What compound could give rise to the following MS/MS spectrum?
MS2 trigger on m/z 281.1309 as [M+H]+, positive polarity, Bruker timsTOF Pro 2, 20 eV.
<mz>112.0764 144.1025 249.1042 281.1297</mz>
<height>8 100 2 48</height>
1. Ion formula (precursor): C14H18FN2O3+
2. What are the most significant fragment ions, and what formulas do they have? 144.1025 C7H14NO2+; 112.0764 C6H10NO+
3. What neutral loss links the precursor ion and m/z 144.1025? C7H4FNO
4. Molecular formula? C14H17FN2O3
5. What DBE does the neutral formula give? 7
6. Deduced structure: COCC1CN(Cc2nc3ccc(F)cc3o2)CCO1
